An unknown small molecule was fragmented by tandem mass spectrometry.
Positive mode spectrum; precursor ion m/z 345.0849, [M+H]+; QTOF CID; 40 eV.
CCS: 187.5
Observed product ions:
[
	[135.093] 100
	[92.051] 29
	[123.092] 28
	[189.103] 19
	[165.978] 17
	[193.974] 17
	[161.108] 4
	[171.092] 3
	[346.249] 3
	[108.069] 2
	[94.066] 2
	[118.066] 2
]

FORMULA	C16H16N4OS2
GROUPS	amide; aniline nitrogen; pyridine; thiophene; thiazole
SMILES	CN(C)c1ncccc1CNC(=O)c1cnc(-c2ccsc2)s1
NAME	N-{[2-(dimethylamino)pyridin-3-yl]methyl}-2-(thiophen-3-yl)-1,3-thiazole-5-carboxamide
